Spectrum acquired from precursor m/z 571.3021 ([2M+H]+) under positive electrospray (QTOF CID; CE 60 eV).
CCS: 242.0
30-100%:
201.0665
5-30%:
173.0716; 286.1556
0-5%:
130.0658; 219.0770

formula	C16H19N3O2
rdbe	9
smiles	Cc1c[nH]c(=O)n1-c1cccc(C(=O)N2CCCCC2)c1
name	5-methyl-1-[3-(piperidine-1-carbonyl)phenyl]-2,3-dihydro-1H-imidazol-2-one
